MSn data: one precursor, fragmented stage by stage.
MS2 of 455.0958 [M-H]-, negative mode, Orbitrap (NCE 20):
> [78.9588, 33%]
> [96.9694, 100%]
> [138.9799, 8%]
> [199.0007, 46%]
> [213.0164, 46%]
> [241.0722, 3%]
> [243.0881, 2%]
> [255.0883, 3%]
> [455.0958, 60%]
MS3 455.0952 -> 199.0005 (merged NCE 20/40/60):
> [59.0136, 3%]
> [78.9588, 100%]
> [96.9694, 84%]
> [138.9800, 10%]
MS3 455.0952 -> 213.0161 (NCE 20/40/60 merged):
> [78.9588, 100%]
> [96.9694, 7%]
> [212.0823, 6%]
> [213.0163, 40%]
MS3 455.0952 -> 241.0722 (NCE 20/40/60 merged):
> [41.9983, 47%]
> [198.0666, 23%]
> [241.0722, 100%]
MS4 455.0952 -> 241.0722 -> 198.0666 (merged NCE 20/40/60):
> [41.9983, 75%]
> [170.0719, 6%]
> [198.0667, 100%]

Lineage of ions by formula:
C17H20N4O9P- -(C13H12N4O2)-> C4H8O7P-
C17H20N4O9P- -(C12H10N4O2)-> C5H10O7P-
{"formula": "C17H21N4O9P", "class": "Nucleosides, nucleotides, and analogues > Flavin nucleotides", "smiles": "C(C(O)C(O)C(O)COP(=O)(O)O)n1c2nc(=O)[nH]c(=O)c-2nc2cc(C)c(C)cc21", "name": "flavin mononucleotide"}
